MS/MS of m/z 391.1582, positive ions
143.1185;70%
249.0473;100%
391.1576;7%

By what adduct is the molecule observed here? [M+H]+. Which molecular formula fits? C19H20F2N4O3. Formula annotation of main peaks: 249.0473 C12H7F2N2O2+; 143.1185 C7H15N2O+. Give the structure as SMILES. N1(C(=O)Nc2ccc(Oc3cccc(F)c3F)nc2)CCN2CCOCC2C1. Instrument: Bruker timsTOF Pro 2. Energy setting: 20 eV. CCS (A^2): 199.8.
